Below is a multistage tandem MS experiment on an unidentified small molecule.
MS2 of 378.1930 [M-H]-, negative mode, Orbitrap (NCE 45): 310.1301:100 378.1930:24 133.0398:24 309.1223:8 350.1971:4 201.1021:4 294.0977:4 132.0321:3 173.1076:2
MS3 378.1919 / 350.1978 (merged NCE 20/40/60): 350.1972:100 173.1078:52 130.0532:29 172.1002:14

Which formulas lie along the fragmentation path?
C21H24N5O2-, minus CO gives C20H24N5O-
FORMULA	C21H25N5O2
SMILES	CN(C)c1cc(CNC(=O)c2ccc3c(c2)[nH]c(=O)n3C2CCCC2)ccn1
